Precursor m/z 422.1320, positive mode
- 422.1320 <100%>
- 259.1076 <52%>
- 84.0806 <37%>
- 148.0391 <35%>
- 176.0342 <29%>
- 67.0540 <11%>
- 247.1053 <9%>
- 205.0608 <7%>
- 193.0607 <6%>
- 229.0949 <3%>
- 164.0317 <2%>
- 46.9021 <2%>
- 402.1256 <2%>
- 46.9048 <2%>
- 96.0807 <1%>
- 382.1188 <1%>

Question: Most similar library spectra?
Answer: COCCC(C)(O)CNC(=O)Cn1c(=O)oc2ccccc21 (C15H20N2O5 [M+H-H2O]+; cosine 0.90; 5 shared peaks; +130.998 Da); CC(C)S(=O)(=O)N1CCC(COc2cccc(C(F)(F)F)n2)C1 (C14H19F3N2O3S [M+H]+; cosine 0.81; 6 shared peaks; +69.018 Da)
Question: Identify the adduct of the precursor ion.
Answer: [M+H]+
Question: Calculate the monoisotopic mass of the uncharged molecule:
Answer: 421.1249
Question: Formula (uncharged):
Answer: C20H18F3N3O4
Question: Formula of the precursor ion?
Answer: C20H19F3N3O4+
Question: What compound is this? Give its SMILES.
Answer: O=C(Cn1c(=O)oc2ccccc21)N1CCC(COc2cccc(C(F)(F)F)n2)C1
Question: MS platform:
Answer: Orbitrap ID-X
Question: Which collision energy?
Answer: NCE 20%
